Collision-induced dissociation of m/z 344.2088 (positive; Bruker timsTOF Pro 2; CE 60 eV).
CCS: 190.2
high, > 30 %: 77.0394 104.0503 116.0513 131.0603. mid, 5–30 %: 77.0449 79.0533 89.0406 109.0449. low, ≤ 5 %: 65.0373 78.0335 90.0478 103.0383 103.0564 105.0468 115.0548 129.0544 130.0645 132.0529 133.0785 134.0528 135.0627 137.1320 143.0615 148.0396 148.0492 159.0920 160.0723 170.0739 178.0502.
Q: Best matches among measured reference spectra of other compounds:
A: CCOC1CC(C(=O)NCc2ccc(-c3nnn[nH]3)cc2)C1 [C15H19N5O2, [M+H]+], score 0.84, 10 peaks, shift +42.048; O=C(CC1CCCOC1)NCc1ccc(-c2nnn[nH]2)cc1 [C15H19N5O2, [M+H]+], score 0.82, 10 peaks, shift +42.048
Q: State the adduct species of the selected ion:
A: [M+H]+
Q: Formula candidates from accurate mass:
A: C18H25N5O2 (+2.0 ppm), C10H29N7O4S (+3.9 ppm), C15H31F2NO3S (+6.6 ppm), C13H23F2N9 (-8.5 ppm); 29 CHNOPSFCl formulas within 10 ppm
Q: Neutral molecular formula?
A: C18H25N5O2
Q: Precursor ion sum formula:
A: C18H26N5O2+
Q: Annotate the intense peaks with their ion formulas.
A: 116.0513 C8H6N+; 104.0503 C7H6N+; 77.0394 C6H5+
Q: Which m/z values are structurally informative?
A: 77.0394 = phenyl
Q: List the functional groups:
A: amide, benzene ring
Q: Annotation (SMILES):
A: c1cc(-c2nnn[nH]2)ccc1CNC(=O)C(C)OC1CCCCCC1
